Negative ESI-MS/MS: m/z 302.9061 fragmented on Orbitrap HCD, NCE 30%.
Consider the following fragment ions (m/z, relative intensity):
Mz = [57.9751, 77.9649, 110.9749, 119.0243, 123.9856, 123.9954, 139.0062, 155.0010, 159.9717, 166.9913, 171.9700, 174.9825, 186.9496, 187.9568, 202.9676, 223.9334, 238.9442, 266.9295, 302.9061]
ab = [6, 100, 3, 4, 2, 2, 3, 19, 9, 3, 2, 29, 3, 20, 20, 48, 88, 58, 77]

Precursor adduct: [M-H]-. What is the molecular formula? C6H6Cl2N2O4S2. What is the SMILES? NS(=O)(=O)c1cc(Cl)c(Cl)c(S(N)(=O)=O)c1. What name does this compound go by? dichlorphenamide.
